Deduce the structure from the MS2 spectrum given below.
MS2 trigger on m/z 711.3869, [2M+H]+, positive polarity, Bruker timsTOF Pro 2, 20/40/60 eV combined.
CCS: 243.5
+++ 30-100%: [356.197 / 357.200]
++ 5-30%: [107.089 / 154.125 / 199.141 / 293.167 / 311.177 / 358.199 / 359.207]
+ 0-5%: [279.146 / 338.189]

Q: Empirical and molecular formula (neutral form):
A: C20H25N3O3
Q: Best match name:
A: (2R,5S)-5-{1-[3-(4-cyanophenyl)propanoyl]piperidin-4-yl}oxolane-2-carboxamide
Q: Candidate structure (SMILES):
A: N#Cc1ccc(CCC(=O)N2CCC(C3CCC(C(N)=O)O3)CC2)cc1
